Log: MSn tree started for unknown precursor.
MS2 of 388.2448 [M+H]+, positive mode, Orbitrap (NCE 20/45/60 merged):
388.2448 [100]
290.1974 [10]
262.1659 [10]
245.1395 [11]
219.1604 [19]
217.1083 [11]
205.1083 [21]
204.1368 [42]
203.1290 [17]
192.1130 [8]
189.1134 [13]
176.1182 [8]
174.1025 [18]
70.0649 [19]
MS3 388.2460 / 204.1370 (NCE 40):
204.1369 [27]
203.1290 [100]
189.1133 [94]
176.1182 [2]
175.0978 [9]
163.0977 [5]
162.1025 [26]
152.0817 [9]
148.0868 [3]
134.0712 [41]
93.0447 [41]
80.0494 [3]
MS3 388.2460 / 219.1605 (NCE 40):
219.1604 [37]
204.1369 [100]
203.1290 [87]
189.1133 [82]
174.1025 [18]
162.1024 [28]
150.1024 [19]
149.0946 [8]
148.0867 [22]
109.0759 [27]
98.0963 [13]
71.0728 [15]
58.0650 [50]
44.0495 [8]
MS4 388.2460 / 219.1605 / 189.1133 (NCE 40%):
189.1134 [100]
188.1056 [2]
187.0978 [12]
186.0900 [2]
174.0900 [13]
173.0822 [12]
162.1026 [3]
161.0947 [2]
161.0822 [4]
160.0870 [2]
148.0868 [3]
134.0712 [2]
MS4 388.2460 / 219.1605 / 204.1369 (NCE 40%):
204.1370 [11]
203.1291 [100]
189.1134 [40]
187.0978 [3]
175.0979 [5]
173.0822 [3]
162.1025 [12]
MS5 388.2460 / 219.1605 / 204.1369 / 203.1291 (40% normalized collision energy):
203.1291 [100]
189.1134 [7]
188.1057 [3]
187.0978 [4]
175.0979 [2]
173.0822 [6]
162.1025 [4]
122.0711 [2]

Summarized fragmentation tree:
C19H30N7O2+, minus C8H14N3O2 gives C11H16N4+
C19H30N7O2+, minus C7H11N3O2 gives C12H19N4+, minus C2H6 gives C10H13N4+
C19H30N7O2+, minus C7H11N3O2 gives C12H19N4+, minus CH3 gives C11H16N4+, minus H gives C11H15N4+
Identify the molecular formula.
C19H29N7O2
Output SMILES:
Cc1c(C)nc(C(=O)N(C)Cc2nc(CC)no2)nc1N1CCC(N(C)C)C1
